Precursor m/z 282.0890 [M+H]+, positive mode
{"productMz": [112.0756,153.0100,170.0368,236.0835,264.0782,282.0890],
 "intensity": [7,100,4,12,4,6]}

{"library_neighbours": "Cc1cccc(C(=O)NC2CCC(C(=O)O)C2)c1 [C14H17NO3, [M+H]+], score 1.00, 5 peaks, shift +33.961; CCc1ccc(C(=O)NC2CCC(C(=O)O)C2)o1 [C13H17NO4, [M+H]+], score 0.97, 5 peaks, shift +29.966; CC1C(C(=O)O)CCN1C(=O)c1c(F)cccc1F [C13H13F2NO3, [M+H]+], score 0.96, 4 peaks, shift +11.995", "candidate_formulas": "C14H16ClNO3 (-0.5 ppm), C9H13F2N3O5 (-2.1 ppm), C10H14F3N3OS (+2.7 ppm); 18 CHNOPSFCl formulas within 5 ppm", "formula": "C14H16ClNO3", "groups": "carboxylic acid; amide; benzene ring; aryl chloride", "smiles": "Cc1ccc(C(=O)NC2CCC(C(=O)O)C2)cc1Cl", "instrument": "Orbitrap ID-X", "collision_energy": "NCE 20%"}
